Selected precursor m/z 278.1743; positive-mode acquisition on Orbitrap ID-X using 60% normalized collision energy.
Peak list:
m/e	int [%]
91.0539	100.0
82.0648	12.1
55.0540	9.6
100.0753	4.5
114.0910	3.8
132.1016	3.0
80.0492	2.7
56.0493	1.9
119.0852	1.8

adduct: [M+H]+
formula: C16H23NO3
smiles: CCC(C(=O)N1CC(OC)CC1CO)c1ccccc1
